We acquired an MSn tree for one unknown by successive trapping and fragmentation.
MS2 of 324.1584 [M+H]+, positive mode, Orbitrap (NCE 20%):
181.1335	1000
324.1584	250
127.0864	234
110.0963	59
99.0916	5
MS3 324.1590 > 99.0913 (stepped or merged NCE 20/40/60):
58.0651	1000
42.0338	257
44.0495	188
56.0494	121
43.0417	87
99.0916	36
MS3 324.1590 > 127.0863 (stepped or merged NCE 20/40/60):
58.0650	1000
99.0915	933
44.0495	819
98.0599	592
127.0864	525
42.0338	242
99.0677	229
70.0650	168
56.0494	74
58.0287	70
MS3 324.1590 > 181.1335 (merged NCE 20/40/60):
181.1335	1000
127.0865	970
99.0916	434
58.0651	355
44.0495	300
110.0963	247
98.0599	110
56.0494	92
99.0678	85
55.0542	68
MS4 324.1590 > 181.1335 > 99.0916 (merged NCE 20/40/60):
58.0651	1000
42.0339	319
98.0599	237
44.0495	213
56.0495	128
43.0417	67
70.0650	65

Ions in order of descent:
C15H23ClN5O+ -(C10H12ClN3O)-> C5H11N2+
C15H23ClN5O+ -(C9H12ClN3)-> C6H11N2O+
C15H23ClN5O+ -(C5H6ClN3)-> C10H17N2O+ -(C5H6O)-> C5H11N2+
What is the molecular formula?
C15H22ClN5O
Give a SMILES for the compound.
C1(=O)C(N2CCC(N(C)c3ncc(Cl)cn3)CC2)CCN1C
Name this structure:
3-{4-[(5-chloropyrimidin-2-yl)(methyl)amino]piperidin-1-yl}-1-methylpyrrolidin-2-one
